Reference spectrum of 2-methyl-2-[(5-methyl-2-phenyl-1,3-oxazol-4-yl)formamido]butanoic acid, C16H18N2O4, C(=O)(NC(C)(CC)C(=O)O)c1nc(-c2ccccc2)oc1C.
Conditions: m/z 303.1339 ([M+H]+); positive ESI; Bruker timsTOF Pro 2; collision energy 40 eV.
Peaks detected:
#mz|height
72.0808|3
89.0390|2
116.0498|81
144.0447|29
158.0606|30
185.0719|4
186.0554|100
Collision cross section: 172.6
